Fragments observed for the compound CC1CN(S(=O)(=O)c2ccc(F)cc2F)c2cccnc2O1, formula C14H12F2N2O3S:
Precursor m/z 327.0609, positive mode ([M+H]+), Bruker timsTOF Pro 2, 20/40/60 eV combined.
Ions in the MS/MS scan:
67.042 [6.3] (C4H5N+); 80.050 [8.8] (C5H6N+); 94.029 [14.4] (C5H4NO+); 95.037 [100.0] (C5H5NO+); 108.045 [5.1] (C6H6NO+)
109.053 [27.4] (C6H7NO+); 120.045 [6.6] (C7H6NO+); 121.040 [13.0]; 122.055 [4.8]; 123.066 [7.7]
133.077 [5.2] (C8H9N2+); 149.072 [9.1]; 150.079 [84.2]; 327.062 [79.0] (C14H13F2N2O3S+)
CCS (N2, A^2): 164.0
